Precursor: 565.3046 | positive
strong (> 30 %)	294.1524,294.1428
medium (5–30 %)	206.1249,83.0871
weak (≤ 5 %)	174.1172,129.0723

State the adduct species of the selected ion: [2M+Na]+
neutral_monoisotopic_mass: 271.1572
Formula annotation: C17H21NO2
Compound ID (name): N-[(1r,4r)-4-hydroxycyclohexyl]-7,8-dihydronaphthalene-2-carboxamide
Connectivity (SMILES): O=C(NC1CCC(O)CC1)c1ccc2c(c1)CCC=C2
MS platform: Bruker timsTOF Pro 2
CE: 60 eV
CCS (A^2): 258.5
